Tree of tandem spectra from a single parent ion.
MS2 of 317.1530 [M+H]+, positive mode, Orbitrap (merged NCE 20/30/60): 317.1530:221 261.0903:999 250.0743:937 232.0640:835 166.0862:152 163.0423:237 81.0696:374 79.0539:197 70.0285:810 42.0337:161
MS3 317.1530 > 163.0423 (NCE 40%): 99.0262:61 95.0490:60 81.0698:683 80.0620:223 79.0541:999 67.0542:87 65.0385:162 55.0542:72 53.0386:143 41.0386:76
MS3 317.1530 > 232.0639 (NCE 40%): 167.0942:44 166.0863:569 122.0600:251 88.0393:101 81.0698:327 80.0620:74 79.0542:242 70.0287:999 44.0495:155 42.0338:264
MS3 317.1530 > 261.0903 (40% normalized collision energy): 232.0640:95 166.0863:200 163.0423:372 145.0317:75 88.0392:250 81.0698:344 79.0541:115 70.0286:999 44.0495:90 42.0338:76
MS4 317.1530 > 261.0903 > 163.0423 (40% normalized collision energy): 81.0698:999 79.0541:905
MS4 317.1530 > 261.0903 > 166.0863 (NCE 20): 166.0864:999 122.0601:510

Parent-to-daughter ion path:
C14H25N2O4S+ -(C8H14N2O)-> C6H11O3S+
C14H25N2O4S+ -(C5H11N)-> C9H14NO4S+
C14H25N2O4S+ -(C4H8)-> C10H17N2O4S+ -(C4H6N2O)-> C6H11O3S+
C14H25N2O4S+ -(C4H8)-> C10H17N2O4S+ -(CH5NO2S)-> C9H12NO2+
Formula	C14H24N2O4S
Smiles	CC(C)=CCNC(=O)N1CCOC2(CCS(=O)(=O)CC2)C1
